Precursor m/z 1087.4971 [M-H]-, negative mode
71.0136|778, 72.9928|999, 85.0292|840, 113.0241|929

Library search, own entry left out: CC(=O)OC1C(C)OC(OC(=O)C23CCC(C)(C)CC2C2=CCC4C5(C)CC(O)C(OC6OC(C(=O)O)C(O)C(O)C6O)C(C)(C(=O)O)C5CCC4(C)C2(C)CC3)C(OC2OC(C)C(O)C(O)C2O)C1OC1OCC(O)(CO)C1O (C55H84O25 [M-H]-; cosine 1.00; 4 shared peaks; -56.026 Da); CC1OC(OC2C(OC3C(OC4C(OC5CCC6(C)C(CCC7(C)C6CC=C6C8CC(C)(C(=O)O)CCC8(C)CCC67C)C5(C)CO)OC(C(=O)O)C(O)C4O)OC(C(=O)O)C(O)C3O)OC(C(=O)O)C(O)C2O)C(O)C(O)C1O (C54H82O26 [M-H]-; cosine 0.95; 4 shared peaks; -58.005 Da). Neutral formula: C52H80O24. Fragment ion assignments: 113.0241 C5H5O3-; 85.0292 C4H5O2-; 72.9928 C2HO3-; 71.0136 C3H3O2-. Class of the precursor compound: Lipids and lipid-like molecules > Prenol lipids > Terpene glycosides. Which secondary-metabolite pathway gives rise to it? Terpenoids > Triterpenoids. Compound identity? 3-GluA-28-Xyl(1-4)Rha(1-2)Ara Medicagenic acid (NMR). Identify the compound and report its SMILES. CC1OC(OC2C(OC(=O)C34CCC(C)(C)CC3C3=CCC5C6(C)CC(O)C(OC7OC(C(=O)O)C(O)C(O)C7O)C(C)(C(=O)O)C6CCC5(C)C3(C)CC4)OCC(O)C2O)C(O)C(O)C1OC1OCC(O)C(O)C1O. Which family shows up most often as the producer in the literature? Fabaceae. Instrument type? Orbitrap ID-X. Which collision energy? NCE 60.
